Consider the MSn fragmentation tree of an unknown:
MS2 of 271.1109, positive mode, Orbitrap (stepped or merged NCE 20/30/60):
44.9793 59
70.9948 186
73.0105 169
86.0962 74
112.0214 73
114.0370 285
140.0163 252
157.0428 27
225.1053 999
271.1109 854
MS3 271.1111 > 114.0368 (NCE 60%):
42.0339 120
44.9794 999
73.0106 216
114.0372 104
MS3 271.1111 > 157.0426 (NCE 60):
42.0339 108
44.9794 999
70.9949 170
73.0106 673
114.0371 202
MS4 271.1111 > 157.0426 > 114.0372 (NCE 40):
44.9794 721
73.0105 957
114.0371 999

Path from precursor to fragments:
C12H19N2O3S+ -(C7H11NO3)-> C5H8NS+
C12H19N2O3S+ -(C6H10O2)-> C6H9N2OS+ -(CHNO)-> C5H8NS+
ADDUCT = [M+H]+
FORMULA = C12H18N2O3S
SMILES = CCC(C)C(NC(=O)c1sc(C)nc1C)C(=O)O
